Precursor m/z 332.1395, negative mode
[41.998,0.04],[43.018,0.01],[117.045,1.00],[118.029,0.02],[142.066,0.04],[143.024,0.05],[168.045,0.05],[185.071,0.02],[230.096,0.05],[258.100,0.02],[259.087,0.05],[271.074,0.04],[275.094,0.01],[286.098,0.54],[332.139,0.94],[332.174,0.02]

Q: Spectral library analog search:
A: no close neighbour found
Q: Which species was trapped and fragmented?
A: [M-H]-
Q: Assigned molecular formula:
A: C20H19N3O2
Q: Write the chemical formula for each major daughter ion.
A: 286.098 C18H12N3O-, 259.087 C17H11N2O-, 168.045 C11H6NO-, 143.024 C8H3N2O-, 142.066 C10H8N-, 117.045 C7H5N2-, 41.998 CNO-
Q: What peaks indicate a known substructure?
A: 41.998 = cyanate
Q: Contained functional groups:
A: amide, benzene ring, pyridine
Q: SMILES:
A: CCOc1ccccc1C=NNC(=O)c1cc2ccccc2nc1C
Q: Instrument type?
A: Orbitrap ID-X
Q: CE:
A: NCE 20%
